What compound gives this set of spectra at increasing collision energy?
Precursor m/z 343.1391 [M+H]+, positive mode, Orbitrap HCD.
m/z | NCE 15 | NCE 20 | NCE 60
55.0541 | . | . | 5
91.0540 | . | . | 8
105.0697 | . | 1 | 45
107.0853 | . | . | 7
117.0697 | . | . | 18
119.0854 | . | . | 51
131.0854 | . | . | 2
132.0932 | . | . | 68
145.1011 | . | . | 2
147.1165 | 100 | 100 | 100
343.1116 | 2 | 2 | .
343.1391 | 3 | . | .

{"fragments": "147.1165 C11H15+, 119.0854 C9H11+, 117.0697 C9H9+", "formula": "C18H19FN4S", "smiles": "C(Sc1nnnn1-c1ccccc1F)c1ccc(C(C)(C)C)cc1"}
